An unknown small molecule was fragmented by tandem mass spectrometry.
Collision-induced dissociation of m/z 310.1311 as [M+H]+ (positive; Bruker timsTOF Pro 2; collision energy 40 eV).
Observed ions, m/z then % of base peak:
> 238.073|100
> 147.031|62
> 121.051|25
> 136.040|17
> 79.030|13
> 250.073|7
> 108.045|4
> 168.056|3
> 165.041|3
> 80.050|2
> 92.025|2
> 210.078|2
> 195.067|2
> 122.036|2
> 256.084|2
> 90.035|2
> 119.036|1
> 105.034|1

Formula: C16H15N5O2
Smiles: O=C(Nc1ccccc1OCC1CC1)c1nc2ncccn2n1
